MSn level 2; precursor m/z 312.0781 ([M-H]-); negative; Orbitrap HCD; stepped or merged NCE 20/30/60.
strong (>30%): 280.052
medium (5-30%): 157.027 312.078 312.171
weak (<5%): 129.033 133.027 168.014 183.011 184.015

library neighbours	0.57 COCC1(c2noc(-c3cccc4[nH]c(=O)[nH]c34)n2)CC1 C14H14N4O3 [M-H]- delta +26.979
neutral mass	313.0863
formula	C16H12FN3O3
fragments	280.052 C15H7FN3O2-; 157.027 C8H3N3O-; 129.033 C7H3N3-
class	Benzenoids > Benzene and substituted derivatives > Benzophenones
smiles	COC(=O)Nc1nc2ccc(C(=O)c3ccc(F)cc3)cc2[nH]1
name	Flubendazole
